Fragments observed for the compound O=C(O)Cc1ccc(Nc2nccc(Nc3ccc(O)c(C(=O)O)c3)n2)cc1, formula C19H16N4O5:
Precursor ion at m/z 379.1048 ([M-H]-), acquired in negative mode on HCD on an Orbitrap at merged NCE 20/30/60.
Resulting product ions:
"92.025","8.5" C4H2N3- | "118.029","2.9" C7H4NO- | "130.041","3.0" | "131.060","90.2" | "132.032","3.7" | "132.044","6.0" C8H6NO-
"158.047","6.8" | "159.055","15.6" | "197.082","4.6" | "291.123","100.0" C17H15N4O- | "335.113","11.0" C18H15N4O3- | "379.102","44.4" C19H15N4O5-
